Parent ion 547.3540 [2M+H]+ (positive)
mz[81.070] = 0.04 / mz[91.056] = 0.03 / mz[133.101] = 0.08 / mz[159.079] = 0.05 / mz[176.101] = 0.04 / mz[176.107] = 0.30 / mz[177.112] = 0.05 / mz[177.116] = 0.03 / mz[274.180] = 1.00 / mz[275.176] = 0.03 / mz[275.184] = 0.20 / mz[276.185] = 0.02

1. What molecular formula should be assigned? C17H23NO2
2. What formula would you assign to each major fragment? 274.180 C17H24NO2+, 176.107 C11H14NO+, 159.079 C11H11O+, 133.101 C10H13+, 81.070 C6H9+
3. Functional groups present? amide, alcohol, benzene ring
4. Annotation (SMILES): O=C(NC1CCC(O)CC1)c1ccc2c(c1)CCCC2
5. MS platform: Bruker timsTOF Pro 2
6. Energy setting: 20/40/60 eV combined
7. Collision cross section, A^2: 249.0
